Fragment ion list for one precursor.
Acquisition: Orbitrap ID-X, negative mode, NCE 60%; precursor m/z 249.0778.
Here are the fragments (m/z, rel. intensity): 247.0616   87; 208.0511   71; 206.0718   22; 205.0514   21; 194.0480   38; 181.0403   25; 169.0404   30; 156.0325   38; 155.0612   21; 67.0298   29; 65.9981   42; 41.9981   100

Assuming [M-H]-, subtracting the adduct gives 249.0778 + 1.0073 = 250.0851 Da for the neutral.
10 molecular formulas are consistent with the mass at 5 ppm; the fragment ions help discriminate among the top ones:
C14H18S2 +0.3 ppm, 17%
C10H15FO6 -0.8 ppm, 21%
C14H10N4O -1.5 ppm, 100%
C6H12ClFN8 -2.7 ppm, 48%
C7H7FN10 +4.6 ppm, 13%
No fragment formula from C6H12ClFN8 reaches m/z 41.9981, yet C14H10N4O explains it as CNO-.
Best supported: C14H10N4O, mass error -1.5 ppm, RDBE 12.
Going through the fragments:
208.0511 C12H6N3O-, loss of acetonitrile (C2H3N)
206.0718 C13H8N3-, loss of CHNO
205.0514 C12H5N4-, loss of C2H4O
194.0480 C12H6N2O-, loss of C2H3N2
41.9981 CNO-, loss of C13H9N3; cyanate
Identity: Olprinone, C14H10N4O, structure Cc1[nH]c(=O)c(C#N)cc1-c1ccc2nccn2c1.
